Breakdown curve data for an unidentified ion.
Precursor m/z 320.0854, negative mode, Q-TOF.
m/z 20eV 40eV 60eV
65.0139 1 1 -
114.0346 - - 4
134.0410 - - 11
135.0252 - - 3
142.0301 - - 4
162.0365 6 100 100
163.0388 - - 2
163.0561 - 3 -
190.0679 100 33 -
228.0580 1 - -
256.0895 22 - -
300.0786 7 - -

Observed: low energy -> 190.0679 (C11H9FNO-) base peak; high energy -> 162.0365 (C9H5FNO-) base peak.
Q: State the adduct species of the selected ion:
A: [M-H]-
Q: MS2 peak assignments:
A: 256.0895 C14H11FN3O-, 190.0679 C11H9FNO-, 162.0365 C9H5FNO-
Q: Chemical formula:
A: C15H13F2N3O3
Q: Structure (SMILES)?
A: O=C(O)c1cc(NC(=O)C2(c3c(F)cccc3F)CCC2)n[nH]1
